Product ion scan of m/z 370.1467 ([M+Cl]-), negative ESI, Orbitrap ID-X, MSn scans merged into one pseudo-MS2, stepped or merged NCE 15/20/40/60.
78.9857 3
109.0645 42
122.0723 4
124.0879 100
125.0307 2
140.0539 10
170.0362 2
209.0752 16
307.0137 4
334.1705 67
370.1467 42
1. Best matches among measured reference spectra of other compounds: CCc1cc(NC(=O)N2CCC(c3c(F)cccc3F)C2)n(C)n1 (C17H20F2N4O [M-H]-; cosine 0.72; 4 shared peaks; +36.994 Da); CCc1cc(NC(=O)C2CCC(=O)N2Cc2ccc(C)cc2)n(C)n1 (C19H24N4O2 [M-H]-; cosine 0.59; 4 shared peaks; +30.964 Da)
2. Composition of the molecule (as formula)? C16H25N5OS
3. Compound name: 1-[1-(4-tert-butyl-1,3-thiazol-2-yl)ethyl]-3-(3-ethyl-1-methyl-1H-pyrazol-5-yl)urea
4. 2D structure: CCc1cc(NC(=O)NC(C)c2nc(C(C)(C)C)cs2)n(C)n1
